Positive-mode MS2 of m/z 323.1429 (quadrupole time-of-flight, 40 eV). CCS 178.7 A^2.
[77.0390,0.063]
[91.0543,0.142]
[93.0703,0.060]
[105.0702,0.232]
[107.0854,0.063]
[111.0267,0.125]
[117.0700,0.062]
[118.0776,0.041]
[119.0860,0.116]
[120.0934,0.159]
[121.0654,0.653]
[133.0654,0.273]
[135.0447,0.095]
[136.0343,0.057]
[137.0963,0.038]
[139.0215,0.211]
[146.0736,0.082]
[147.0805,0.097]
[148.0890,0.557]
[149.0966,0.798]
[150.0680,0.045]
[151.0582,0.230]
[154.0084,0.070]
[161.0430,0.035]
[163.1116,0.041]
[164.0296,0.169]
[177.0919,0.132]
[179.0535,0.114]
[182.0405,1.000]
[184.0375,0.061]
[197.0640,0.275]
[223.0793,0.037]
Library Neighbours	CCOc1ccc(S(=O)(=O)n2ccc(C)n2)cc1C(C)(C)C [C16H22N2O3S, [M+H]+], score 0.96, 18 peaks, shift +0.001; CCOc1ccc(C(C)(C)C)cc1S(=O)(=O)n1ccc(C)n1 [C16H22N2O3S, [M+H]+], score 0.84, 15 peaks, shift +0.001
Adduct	[M+H]+
Candidate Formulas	C16H22N2O3S (+1.6 ppm), C11H22F4N2O2S (+5.6 ppm), C14H19FN6S (-6.1 ppm); 45 CHNOPSFCl formulas within 10 ppm
Formula	C16H22N2O3S
Groups	benzene ring, imidazole
Smiles	CCOc1ccc(S(=O)(=O)n2cnc(C)c2)cc1C(C)(C)C
